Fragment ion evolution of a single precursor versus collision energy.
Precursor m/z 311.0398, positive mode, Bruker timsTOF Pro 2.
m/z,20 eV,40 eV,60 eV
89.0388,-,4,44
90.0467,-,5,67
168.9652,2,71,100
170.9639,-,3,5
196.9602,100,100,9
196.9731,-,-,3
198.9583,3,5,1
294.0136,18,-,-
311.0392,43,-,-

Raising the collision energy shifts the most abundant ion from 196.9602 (C8H6BrO+) to 168.9652 (C7H6Br+).
Q: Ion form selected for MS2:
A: [M+H]+
Q: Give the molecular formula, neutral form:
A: C13H15BrN2O2
Q: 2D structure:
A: Cc1cc(Br)cc(C(=O)N2CCC(C(N)=O)C2)c1
